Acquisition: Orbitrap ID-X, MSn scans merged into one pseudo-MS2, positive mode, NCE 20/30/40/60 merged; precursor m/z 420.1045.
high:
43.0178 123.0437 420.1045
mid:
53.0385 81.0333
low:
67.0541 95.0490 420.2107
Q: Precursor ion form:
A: [M+H]+
Q: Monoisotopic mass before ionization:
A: 419.0973
Q: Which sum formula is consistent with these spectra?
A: C19H21N3O4S2
Q: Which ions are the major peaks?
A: 123.0437 C7H7O2+; 81.0333 C5H5O+; 53.0385 C4H5+
Q: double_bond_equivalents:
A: 11
Q: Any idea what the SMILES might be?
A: Cc1cc(C(=O)N2CCN(c3nc4c(S(C)(=O)=O)cccc4s3)CC2)c(C)o1
